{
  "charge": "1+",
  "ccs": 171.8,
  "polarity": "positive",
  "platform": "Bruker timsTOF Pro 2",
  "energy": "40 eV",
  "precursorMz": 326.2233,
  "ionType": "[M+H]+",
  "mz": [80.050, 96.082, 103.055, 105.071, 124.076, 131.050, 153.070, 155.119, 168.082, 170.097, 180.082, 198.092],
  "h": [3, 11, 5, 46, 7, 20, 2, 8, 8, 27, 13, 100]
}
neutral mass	325.2154
fragments	198.092 C13H12NO+; 180.082 C13H10N+; 170.097 C12H12N+; 105.071 C8H9+; 96.082 C6H10N+
formula	C20H27N3O
groups	amide, secondary amine, benzene ring, piperidine
smiles	CNCC1CCCN(C(=O)c2cccn2CCc2ccccc2)C1
